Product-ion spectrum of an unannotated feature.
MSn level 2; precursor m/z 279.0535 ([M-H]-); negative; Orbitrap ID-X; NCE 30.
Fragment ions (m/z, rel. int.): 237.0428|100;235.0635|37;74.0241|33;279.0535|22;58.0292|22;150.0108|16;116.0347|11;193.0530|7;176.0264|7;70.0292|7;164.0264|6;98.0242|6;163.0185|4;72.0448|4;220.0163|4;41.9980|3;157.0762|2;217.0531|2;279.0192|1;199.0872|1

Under [M-H]-, neutral M equals 279.0535 + 1.0073 = 280.0608 Da.
Accurate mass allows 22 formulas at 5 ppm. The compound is C13H13ClN2O3 (-2.5 ppm, 8 rings plus double bonds).
Here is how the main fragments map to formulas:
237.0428 C11H10ClN2O2-, loss of ketene (C2H2O)
235.0635 C12H12ClN2O-, loss of carbon dioxide (CO2)
150.0108 C8H5ClN-, loss of C5H7NO3
74.0241 C2H4NO2-, loss of C11H8ClNO; glycinate
58.0292 C2H4NO-, loss of C11H8ClNO2
Structural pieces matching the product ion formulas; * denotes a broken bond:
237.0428 *NC(Cc1c[nH]c2c(Cl)cccc12)C(=O)O
235.0635 *C(Cc1c[nH]c2c(Cl)cccc12)NC(C)=O
150.0108 *c1c[nH]c2c(Cl)cccc12
74.0241 *NC(*)C(=O)O
Compound: CC(=O)NC(Cc1c[nH]c2c(Cl)cccc12)C(=O)O; Formula: C13H13ClN2O3
